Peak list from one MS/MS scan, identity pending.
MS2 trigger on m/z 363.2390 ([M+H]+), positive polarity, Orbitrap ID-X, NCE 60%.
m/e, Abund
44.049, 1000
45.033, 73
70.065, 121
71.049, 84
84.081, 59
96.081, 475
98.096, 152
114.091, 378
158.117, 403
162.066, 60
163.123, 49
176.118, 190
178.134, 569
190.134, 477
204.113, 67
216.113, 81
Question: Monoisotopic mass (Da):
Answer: 362.2318
Question: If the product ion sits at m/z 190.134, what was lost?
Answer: C8H15NO3
Question: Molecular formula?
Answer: C19H30N4O3
Question: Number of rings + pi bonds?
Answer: 7
Question: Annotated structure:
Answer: O=C(CN1CCC(OCCO)CC1)Nc1ccc(N2CCCCC2)nc1
